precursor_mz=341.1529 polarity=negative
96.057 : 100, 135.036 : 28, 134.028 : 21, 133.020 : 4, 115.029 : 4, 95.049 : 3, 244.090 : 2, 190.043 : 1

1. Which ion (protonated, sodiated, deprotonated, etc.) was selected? [M-H]-
2. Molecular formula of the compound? C17H19FN6O
3. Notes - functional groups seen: amide; benzene ring; piperidine; imidazole; aryl fluoride
4. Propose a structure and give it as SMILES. Cc1nc(C)nn1C1CCCN(C(=O)c2cc(F)cc3[nH]cnc23)C1
5. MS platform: Bruker timsTOF Pro 2
6. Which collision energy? 60 eV
7. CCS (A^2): 179.4
